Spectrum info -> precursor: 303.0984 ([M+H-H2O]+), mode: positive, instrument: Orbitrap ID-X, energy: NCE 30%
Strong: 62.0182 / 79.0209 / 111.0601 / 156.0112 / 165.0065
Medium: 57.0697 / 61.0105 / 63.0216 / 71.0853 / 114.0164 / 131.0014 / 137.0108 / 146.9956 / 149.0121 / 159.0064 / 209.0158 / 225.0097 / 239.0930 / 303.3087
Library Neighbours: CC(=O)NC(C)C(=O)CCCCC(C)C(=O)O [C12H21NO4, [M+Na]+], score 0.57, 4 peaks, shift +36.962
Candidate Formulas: C8H22ClN4O5P (+0.2 ppm), C14H22FO3PS (+1.7 ppm), C13H18F2N2O3S (+3.3 ppm); 34 CHNOPSFCl formulas within 5 ppm
Formula: C13H18F2N2O3S
Fragments: 57.0697 C4H9+
